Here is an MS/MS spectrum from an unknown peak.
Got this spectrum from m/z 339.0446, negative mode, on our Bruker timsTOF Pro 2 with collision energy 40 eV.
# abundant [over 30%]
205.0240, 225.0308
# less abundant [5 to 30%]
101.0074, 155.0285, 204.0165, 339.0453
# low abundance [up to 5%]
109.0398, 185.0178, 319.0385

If [M-H]- is correct, the neutral compound is 339.0446 + 1.0073 = 340.0519 Da.
formula_candidates=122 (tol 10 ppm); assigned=C15H14F2N2OS2; error=+0.9 ppm; rdbe=9
Which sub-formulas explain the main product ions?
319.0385 C15H12FN2OS2-, loss of hydrogen fluoride (FH)
225.0308 C10H7F2N2S-, loss of C5H6OS
205.0240 C10H6FN2S-, loss of C5H7FOS
204.0165 C10H5FN2S-, loss of C5H8FOS
155.0285 C6H7N2OS-, loss of C9H6F2S
101.0074 C4H5OS-, loss of C11H8F2N2S
These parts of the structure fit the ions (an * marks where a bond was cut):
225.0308 *Nc1nc(-c2cc(C)c(F)cc2F)cs1
Verdict: N-[4-(2,4-difluoro-5-methylphenyl)-1,3-thiazol-2-yl]thiolane-3-carboxamide, formula C15H14F2N2OS2, SMILES c1c(C)c(F)cc(F)c1-c1csc(NC(=O)C2CCSC2)n1.
The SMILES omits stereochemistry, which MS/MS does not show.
